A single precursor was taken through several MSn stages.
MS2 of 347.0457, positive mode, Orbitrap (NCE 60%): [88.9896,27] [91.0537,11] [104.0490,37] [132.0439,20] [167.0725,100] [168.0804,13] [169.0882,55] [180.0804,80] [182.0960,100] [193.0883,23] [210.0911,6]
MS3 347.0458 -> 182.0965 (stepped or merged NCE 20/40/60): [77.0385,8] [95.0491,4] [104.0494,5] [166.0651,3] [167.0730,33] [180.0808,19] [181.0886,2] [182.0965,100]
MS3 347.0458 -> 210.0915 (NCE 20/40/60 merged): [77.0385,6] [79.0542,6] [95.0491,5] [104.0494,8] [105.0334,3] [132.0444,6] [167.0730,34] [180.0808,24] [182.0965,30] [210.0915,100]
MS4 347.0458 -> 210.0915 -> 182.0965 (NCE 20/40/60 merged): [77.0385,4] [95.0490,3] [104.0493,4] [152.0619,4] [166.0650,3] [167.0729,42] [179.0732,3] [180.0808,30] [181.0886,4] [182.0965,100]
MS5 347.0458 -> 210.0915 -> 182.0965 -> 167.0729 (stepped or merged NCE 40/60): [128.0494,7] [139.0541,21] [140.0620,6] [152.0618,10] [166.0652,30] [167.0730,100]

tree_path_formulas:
C16H13Cl2N4O+ -(C3HCl2N3O)-> C13H12N+
C16H13Cl2N4O+ -(C2HCl2N3)-> C14H12NO+ -(CO)-> C13H12N+ -(CH3)-> C12H9N+
- By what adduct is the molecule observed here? [M+H]+
- Candidate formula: C16H12Cl2N4O
- Inferred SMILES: O=C(Cn1nc(Cl)nc1Cl)N(c1ccccc1)c1ccccc1
